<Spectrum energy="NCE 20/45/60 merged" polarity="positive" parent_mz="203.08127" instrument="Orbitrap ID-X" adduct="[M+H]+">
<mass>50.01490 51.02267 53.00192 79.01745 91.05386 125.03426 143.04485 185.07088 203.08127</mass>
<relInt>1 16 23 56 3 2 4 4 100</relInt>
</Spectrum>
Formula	C11H10N2O2
Groups	carboxylic acid; benzene ring; pyrazole
Smiles	O=C(O)c1cc(Cc2ccccc2)[nH]n1
